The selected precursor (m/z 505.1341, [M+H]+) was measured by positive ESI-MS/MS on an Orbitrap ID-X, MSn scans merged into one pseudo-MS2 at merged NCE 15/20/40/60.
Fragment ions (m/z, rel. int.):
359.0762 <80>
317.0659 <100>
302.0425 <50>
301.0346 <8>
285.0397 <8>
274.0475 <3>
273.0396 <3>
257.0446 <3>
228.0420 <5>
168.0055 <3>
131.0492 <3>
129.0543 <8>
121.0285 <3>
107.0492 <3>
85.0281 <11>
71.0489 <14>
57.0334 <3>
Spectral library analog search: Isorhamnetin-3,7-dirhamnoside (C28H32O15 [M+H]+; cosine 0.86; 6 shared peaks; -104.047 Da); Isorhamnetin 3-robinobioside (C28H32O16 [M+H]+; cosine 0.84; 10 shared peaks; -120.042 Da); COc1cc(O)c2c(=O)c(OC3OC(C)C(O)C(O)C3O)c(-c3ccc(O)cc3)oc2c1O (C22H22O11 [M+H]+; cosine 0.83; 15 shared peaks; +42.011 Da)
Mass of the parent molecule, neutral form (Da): 504.1268
Provide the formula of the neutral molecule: C24H24O12
Q: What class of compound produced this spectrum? Flavonoid glycosides
Present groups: ester; phenol; alcohol; methoxy; glycoside; benzene ring
2D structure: COc1cc(O)c2c(=O)c(OC3OC(C)C(O)C(O)C3O)c(-c3ccc(O)cc3)oc2c1OC(C)=O
